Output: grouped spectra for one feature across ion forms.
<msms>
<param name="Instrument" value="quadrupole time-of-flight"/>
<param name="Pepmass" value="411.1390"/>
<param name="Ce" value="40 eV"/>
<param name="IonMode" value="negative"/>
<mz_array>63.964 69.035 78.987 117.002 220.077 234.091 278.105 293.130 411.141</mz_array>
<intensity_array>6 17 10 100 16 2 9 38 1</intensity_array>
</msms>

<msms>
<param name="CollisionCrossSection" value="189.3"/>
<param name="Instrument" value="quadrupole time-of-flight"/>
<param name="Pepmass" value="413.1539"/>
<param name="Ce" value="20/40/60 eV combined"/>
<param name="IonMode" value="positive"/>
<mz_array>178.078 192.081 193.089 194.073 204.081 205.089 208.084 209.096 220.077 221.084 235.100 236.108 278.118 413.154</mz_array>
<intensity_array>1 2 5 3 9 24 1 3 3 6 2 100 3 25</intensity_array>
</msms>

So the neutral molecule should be 412.1463 from 411.1390 as [M-H]-, 412.1466 from 413.1539 as [M+H]+.
formula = C22H24N2O4S
fragments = from the [M-H]- precursor, 293.130 C18H17N2O2-, 220.077 C15H10NO-, 117.002 C4H5O2S-, 78.987 CH3O2S-, 69.035 C4H5O-
smiles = COc1ccc(-c2[nH]c3ccccc3c2CCC(=O)NC2CCS(=O)(=O)C2)cc1
